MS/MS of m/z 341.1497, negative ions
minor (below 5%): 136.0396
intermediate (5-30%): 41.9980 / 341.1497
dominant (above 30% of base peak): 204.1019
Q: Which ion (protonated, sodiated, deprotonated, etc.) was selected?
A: [M-H]-
Q: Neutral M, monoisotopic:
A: 342.1580
Q: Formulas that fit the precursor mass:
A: C10H21F3N8S (+2.3 ppm), C18H25F2O2P (+2.8 ppm), C19H22N2O4 (-2.9 ppm); 26 CHNOPSFCl formulas within 5 ppm
Q: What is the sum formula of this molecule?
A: C19H22N2O4
Q: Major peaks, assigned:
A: 204.1019 C12H14NO2-, 41.9980 CNO-
Q: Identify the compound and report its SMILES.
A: c12cc(NC(=O)NCC(C)(O)CCc3ccccc3)ccc1OCO2
Q: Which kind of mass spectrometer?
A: Orbitrap ID-X
Q: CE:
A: NCE 15%
